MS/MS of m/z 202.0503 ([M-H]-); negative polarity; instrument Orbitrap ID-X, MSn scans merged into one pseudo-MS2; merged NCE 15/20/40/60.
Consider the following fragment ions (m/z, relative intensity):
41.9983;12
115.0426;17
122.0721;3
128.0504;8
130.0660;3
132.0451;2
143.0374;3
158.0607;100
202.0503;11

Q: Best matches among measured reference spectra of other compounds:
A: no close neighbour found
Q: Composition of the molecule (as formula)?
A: C11H9NO3
Q: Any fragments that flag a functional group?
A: 41.9983 = cyanate
Q: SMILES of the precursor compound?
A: O=C(O)Cn1ccc2ccccc2c1=O
Q: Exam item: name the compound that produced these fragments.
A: 2-(1-OXOISOQUINOLIN-2(1H)-YL)ACETIC ACID
